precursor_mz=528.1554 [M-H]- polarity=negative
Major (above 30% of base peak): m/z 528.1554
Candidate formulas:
C32H26ClF2NO2 (+1.3 ppm), C15H26F6N7O5P (-2.0 ppm), C26H21F2N9S (+3.4 ppm), C26H29Cl2N5O3 (-3.9 ppm); 230 CHNOPSFCl formulas within 5 ppm
Q: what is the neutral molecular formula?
C26H29Cl2N5O3
Molecular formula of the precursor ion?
C26H28Cl2N5O3-
MS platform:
Orbitrap ID-X
Which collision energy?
NCE 20%
